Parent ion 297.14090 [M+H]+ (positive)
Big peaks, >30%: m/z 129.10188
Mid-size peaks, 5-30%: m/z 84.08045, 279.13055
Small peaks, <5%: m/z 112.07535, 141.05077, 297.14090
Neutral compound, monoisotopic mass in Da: 296.1336. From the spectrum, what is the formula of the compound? C15H18F2N2O2. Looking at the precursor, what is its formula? C15H19F2N2O2+. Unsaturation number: 7. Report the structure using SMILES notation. O=C(CCc1cccc(F)c1F)NC1CCCCNC1=O. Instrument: Orbitrap ID-X. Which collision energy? NCE 20%.
